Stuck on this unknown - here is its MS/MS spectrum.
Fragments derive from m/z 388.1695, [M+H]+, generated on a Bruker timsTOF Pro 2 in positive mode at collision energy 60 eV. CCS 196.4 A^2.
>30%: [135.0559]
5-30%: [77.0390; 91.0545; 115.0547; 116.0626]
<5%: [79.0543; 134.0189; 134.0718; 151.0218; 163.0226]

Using [M+H]+, the arithmetic 388.1695 - 1.0073 gives 387.1622 Da for M.
Within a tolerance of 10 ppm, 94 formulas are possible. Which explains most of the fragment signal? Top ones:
C13H25N9OS2 -0.3 ppm, 100%
C20H25N3O3S +1.4 ppm, 100%
C12H21N9O6 +1.9 ppm, 100%
C15H20F3N7O2 -2.2 ppm, 100%
Both C20H25N3O3S and C12H21N9O6 annotate the same product ions, yet the formula is C20H25N3O3S (+1.4 ppm, RDBE 10).
Explained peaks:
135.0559 C7H7N2O+, loss of C13H19NO2S
134.0189 C8H6S+, loss of C12H20N3O3
116.0626 C9H8+, loss of C11H18N3O3S
115.0547 C9H7+, loss of C11H19N3O3S
91.0545 C7H7+, loss of C13H19N3O3S; benzyl/tropylium
77.0390 C6H5+, loss of C14H21N3O3S; phenyl
Assigned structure CC(C)(C)n1nc(C(=O)NC2CCS(=O)(=O)c3ccccc32)cc1C1CC1; molecular formula C20H25N3O3S.
